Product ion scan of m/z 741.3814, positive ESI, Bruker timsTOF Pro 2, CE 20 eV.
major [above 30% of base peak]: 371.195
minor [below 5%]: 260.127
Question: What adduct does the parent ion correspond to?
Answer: [2M+H]+
Question: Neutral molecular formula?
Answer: C19H25F3N2O2
